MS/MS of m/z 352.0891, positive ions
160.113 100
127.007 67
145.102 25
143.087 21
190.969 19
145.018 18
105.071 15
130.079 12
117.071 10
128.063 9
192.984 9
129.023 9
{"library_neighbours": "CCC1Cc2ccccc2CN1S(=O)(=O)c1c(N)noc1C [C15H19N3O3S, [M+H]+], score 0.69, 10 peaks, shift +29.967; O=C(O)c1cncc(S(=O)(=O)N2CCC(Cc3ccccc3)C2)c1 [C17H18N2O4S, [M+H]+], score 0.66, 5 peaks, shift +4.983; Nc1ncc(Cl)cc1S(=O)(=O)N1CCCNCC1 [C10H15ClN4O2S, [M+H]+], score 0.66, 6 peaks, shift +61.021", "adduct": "[M+H]+", "candidate_formulas": "C16H18ClN3O2S (+2.8 ppm), C10H20ClF2N3O4S (-3.7 ppm), C9H21Cl2FN5O2P (+6.9 ppm), C9H23ClN3O5PS (+9.6 ppm); 107 CHNOPSFCl formulas within 10 ppm", "formula": "C16H18ClN3O2S", "fragments": "190.969 C5H4ClN2O2S+, 160.113 C11H14N+, 145.102 C11H13+, 143.087 C11H11+, 130.079 C10H10+, 127.007 C5H4ClN2+, 117.071 C9H9+, 105.071 C8H9+", "smiles": "Cc1ccccc1C1CCN(S(=O)(=O)c2cc(Cl)cnc2N)C1", "instrument": "Bruker timsTOF Pro 2", "collision_energy": "40 eV", "ccs": "172.1"}
